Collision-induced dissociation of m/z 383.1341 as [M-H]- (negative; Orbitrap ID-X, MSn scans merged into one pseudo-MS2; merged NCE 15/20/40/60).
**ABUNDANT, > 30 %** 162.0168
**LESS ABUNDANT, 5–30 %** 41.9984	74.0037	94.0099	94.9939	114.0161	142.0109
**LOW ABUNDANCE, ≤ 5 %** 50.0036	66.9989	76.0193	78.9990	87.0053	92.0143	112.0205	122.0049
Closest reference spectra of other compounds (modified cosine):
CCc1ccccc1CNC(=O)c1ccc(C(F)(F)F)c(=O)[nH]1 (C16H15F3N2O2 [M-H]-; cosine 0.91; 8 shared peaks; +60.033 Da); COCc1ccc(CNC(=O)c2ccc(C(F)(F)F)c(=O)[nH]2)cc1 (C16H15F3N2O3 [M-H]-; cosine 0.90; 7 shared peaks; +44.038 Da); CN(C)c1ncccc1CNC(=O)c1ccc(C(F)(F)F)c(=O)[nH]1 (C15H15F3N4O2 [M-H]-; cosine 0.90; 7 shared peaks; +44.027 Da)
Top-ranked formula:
C17H19F3N4O3
For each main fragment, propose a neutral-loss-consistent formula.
162.0168 C6H3F3NO-; 142.0109 C6H2F2NO-; 41.9984 CNO-
The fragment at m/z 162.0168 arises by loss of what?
C11H15N3O2
Proposed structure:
CC1Cc2c(C(=O)NCCOc3ncccc3C(F)(F)F)n[nH]c2C(C)O1
